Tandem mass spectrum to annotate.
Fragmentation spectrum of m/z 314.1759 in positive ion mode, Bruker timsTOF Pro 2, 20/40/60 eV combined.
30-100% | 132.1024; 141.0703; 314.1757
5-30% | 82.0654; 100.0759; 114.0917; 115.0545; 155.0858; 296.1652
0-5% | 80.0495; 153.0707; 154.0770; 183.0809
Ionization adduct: [M+H]+
Formula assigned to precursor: C19H24NO3+
Which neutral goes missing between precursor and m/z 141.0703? C8H15NO3
Candidate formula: C19H23NO3
Detected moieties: amide, alcohol, methoxy, benzene ring, pyrrolidine
Elucidated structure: COC1CC(CO)N(C(=O)CCc2ccc3ccccc3c2)C1
